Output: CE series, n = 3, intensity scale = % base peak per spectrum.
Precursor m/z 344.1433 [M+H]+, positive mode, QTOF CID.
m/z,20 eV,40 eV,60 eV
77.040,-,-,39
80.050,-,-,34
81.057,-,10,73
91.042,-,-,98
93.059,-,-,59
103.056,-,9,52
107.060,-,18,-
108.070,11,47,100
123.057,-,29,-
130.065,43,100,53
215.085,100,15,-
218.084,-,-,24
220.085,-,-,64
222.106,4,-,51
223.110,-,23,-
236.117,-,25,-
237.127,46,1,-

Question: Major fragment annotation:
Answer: 236.117 C15H14N3+, 218.084 C15H10N2+, 215.085 C9H15N2O2S+, 130.065 C9H8N+, 107.060 C6H7N2+, 91.042 C6H5N+, 77.040 C6H5+
Question: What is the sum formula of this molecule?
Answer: C18H21N3O2S
Question: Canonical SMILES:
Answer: c1ccc(C#N)cc1C(C)Nc1cccc(NS(=O)(=O)CCC)c1
